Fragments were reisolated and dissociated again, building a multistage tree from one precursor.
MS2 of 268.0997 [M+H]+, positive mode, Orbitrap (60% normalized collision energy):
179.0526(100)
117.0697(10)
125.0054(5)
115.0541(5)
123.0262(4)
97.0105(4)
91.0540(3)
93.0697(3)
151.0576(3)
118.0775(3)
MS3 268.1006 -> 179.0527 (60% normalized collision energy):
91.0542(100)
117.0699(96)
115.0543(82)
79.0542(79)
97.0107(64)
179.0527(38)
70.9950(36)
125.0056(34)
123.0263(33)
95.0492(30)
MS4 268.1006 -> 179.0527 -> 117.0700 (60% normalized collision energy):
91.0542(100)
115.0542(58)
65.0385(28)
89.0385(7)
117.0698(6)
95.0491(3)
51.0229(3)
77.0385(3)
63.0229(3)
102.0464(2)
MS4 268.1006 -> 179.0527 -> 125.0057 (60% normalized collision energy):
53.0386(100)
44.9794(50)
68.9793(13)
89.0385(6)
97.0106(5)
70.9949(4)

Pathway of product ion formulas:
C13H18NO3S+ -(C3H7NO2)-> C10H11OS+ -(CH2OS)-> C9H9+
C13H18NO3S+ -(C3H7NO2)-> C10H11OS+ -(C4H6)-> C6H5OS+
Formula: C13H17NO3S
Smiles: O=C(O)CCNC(=O)c1cc2c(s1)CCCCC2
